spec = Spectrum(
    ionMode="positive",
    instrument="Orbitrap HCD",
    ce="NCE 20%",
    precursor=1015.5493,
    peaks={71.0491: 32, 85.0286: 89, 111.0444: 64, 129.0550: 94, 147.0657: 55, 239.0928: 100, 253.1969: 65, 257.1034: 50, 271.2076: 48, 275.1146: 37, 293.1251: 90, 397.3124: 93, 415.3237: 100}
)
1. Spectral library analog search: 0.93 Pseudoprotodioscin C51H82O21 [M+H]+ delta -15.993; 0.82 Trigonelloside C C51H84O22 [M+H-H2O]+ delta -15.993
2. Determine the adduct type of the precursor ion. [M+H]+
3. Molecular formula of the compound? C51H82O20
4. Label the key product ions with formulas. 415.3237 C27H43O3+; 397.3124 C27H41O2+; 293.1251 C12H21O8+; 253.1969 C19H25+; 147.0657 C6H11O4+; 129.0550 C6H9O3+; 111.0444 C6H7O2+; 85.0286 C4H5O2+
5. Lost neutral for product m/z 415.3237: C24H40O17
6. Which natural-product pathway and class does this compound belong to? Terpenoids / Steroids
7. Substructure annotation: alcohol, glycoside, steroid-type tetracycle
8. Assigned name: Formosanin C
9. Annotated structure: CC1CCC2(OC1)OC1CC3C4CC=C5CC(OC6OC(CO)C(OC7OC(C)C(OC8OC(C)C(O)C(O)C8O)C(O)C7O)C(O)C6OC6OC(C)C(O)C(O)C6O)CCC5(C)C4CCC3(C)C1C2C
10. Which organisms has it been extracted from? Paris polyphylla, Trachycarpus wagnerianus, Trachycarpus fortunei, Dioscorea japonica and 1 more
